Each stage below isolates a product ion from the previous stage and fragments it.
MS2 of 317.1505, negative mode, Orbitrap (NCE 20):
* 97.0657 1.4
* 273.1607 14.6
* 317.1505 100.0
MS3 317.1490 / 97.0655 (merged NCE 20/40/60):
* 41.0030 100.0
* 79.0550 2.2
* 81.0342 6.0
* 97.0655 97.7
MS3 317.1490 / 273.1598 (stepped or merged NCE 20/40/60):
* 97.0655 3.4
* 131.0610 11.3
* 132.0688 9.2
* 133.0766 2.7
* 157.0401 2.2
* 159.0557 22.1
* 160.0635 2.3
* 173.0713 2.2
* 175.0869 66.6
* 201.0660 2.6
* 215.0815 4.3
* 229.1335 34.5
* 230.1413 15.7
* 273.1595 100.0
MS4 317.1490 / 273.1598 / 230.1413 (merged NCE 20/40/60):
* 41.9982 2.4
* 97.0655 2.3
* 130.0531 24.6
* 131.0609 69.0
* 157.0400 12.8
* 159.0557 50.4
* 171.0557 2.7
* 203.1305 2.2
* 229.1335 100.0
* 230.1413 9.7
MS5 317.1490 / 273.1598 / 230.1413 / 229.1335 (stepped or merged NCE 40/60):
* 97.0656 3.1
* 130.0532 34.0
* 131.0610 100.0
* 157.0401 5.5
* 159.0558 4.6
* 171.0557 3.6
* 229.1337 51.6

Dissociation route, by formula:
C17H21N2O4-, minus C11H12N2O3 gives C6H9O-
C17H21N2O4-, minus CO2 gives C16H21N2O2-, minus C2H3O gives C14H18N2O-, minus H gives C14H17N2O-
1. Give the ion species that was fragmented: [M-H]-
2. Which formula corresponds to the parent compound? C17H22N2O4
3. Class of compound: Organoheterocyclic compounds / Indoles and derivatives
4. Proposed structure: CC(=O)N1CCc2cc(NC(=O)CC(C)(C)CC(=O)O)ccc21
